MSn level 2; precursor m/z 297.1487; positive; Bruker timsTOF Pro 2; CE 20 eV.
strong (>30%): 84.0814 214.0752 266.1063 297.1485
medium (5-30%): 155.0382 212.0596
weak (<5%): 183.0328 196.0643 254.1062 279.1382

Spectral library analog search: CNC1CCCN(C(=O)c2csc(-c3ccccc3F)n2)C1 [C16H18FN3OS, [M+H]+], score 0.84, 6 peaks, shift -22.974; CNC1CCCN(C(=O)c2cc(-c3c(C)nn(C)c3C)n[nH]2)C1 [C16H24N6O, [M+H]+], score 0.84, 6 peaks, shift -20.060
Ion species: [M+H]+
Molecular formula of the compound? C14H21ClN4O
Which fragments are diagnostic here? 84.0814 = tetrahydropyridinium (piperidine type)
Predicted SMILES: CNC1CCN(C(=O)c2nc(C(C)C)ncc2Cl)CC1
Name: 1-[5-chloro-2-(propan-2-yl)pyrimidine-4-carbonyl]-N-methylpiperidin-4-amine
